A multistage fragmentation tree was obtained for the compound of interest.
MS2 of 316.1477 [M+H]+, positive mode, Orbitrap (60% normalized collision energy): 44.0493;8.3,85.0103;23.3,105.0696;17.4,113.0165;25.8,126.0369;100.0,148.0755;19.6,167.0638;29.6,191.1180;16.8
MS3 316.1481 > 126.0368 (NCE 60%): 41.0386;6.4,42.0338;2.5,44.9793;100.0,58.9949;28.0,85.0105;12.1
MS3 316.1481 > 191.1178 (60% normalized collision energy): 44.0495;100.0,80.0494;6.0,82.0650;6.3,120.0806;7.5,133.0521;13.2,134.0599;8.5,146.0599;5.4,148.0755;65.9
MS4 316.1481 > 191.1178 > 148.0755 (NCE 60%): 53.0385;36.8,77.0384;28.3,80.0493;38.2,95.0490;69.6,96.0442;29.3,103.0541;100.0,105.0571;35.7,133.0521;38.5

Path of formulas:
C17H22N3OS+ -(C11H14N2O)-> C6H8NS+
C17H22N3OS+ -(C6H7NS)-> C11H15N2O+ -(C2H5N)-> C9H10NO+
{"formula": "C17H21N3OS", "smiles": "Cc1nc(C)c(CN2CC3CC(C2)c2cccc(=O)n2C3)s1"}
